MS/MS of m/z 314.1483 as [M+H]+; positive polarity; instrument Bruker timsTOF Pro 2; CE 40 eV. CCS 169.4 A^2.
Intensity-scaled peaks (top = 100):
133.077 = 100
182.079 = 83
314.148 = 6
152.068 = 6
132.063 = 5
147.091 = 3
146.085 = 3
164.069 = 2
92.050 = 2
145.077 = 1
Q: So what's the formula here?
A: C15H18F3N3O
Q: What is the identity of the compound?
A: 1-({8-methylimidazo[1,2-a]pyridin-3-yl}methyl)-4-(trifluoromethyl)piperidin-4-ol
Q: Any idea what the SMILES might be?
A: Cc1cccn2c(CN3CCC(O)(C(F)(F)F)CC3)cnc12
